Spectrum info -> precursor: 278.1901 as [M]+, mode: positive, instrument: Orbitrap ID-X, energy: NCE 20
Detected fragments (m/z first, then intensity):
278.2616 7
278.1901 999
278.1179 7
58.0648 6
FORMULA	C20H24N+
